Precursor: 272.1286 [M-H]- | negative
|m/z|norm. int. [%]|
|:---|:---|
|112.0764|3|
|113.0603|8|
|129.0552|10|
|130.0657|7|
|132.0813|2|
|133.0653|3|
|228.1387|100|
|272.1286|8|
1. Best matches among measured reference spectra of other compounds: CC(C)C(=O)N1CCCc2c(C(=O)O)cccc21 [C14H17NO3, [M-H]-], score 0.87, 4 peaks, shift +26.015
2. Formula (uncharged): C16H19NO3
3. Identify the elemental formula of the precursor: C16H18NO3-
4. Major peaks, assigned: 228.1387 C15H18NO-; 133.0653 C9H9O-; 130.0657 C9H8N-
5. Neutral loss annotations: CO2 (carbon dioxide) to 228.1387
6. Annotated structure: CCC1(C(=O)N2CCc3c(cccc3C(=O)O)C2)CC1
7. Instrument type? Orbitrap ID-X
8. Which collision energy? NCE 30%
